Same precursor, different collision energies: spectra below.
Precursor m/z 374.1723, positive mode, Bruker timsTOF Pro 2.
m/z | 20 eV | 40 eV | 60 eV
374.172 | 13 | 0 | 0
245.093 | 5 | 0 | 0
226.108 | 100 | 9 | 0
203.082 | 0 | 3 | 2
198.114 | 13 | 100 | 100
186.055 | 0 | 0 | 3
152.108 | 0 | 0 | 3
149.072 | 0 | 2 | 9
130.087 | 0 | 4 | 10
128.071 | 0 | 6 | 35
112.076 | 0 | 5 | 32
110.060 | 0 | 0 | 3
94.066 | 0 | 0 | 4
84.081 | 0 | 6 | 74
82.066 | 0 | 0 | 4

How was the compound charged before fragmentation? [M+H]+. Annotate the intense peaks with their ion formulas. 198.114 C10H16NO3+; 128.071 C6H10NO2+; 112.076 C6H10NO+; 84.081 C5H10N+. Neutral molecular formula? C19H23N3O5. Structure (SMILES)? O=C(CCCc1nc(-c2ccc(OC)cc2)no1)N1CCCC(C(=O)O)C1.
